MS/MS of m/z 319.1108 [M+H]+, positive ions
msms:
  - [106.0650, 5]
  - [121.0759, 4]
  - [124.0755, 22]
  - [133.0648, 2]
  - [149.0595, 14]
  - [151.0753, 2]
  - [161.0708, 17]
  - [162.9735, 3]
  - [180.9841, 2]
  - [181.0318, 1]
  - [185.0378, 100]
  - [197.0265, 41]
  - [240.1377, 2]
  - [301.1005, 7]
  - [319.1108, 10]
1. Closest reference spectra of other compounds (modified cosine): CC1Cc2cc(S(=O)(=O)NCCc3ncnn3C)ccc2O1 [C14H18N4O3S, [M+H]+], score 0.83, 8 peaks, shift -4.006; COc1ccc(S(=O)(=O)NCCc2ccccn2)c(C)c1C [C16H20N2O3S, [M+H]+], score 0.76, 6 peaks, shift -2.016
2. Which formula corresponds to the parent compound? C16H18N2O3S
3. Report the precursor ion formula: C16H19N2O3S+
4. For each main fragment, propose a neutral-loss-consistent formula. 301.1005 C16H17N2O2S+, 197.0265 C9H9O3S+, 185.0378 C7H9N2O2S+, 121.0759 C7H9N2+, 106.0650 C7H8N+
5. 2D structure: c1cc2c(cc1S(=O)(=O)NCc1ncccc1C)CC(C)O2
6. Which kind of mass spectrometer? Orbitrap ID-X
7. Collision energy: NCE 30%
